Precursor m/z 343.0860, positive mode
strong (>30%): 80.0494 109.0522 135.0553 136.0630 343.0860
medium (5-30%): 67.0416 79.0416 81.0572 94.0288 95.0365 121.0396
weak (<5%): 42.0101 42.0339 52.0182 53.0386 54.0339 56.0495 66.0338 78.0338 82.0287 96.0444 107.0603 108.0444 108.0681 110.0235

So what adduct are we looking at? [M+H]+
Uncharged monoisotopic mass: 342.0787
What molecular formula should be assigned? C16H14N4O3S
Neutral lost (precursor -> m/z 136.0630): C9H7N2O2S
Anyone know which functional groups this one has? sulfonamide, benzene ring, pyridine, pyrazole
Which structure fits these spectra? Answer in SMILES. c1ccc(-n2cc(S(=O)(=O)N3CCOc4ccncc43)cn2)cc1
MS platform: Orbitrap ID-X, MSn scans merged into one pseudo-MS2
Which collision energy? stepped or merged NCE 20/40/45/60
